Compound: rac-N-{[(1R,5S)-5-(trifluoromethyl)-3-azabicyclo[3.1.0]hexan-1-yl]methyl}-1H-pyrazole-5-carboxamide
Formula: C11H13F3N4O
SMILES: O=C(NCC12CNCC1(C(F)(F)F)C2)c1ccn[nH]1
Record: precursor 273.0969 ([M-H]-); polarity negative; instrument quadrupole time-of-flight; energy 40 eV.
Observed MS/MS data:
67.031:79 92.026:84 106.041:22[C5H4N3-] 110.037:100[C4H4N3O-] 122.036:16[C5H4N3O-] 145.040:17[C8H5N2O-] 157.059:12[C7H7F2N2-] 253.089:14[C11H11F2N4O-]
CCS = 159.5
